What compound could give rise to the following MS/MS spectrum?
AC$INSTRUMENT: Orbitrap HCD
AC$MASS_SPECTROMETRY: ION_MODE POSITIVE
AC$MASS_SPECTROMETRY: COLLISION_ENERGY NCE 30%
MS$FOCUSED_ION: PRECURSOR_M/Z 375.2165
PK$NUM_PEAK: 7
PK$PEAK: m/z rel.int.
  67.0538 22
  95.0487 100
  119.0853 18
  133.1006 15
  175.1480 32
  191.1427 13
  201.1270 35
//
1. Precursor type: [M+H-2H2O]+
2. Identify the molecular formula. C22H34O7
3. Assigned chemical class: Lipids and lipid-like molecules > Prenol lipids
4. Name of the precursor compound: Isoforskolin
5. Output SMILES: C1(OC(C)=O)C(O)C2(C)OC(C)(C=C)CC(=O)C2(O)C2(C)C(O)CCC(C)(C)C12
